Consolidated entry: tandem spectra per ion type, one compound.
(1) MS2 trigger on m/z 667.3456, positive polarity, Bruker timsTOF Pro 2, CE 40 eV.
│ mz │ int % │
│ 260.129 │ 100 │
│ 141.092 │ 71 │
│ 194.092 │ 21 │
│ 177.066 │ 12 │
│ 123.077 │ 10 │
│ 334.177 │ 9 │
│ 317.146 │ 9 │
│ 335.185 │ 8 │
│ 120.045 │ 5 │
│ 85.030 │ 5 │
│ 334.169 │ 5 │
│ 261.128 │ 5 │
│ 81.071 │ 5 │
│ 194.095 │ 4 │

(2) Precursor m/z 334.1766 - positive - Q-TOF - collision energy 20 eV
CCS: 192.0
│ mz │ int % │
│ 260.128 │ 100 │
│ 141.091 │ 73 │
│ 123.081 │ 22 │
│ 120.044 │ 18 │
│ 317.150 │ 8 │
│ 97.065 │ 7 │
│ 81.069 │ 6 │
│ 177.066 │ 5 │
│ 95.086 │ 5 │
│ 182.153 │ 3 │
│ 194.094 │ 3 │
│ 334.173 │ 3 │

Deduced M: 333.1692 from 667.3456 as [2M+H]+; 333.1693 from 334.1766 as [M+H]+.
Formula: C17H23N3O4
Fragments: from the [M+H]+ precursor, 317.150 C17H21N2O4+; 260.128 C15H18NO3+; 141.091 C8H13O2+; 123.081 C8H11O+; 120.044 C7H6NO+
Smiles: C(NC(=O)c1ccc(NC(=O)CCC2CCCCO2)cc1)C(N)=O
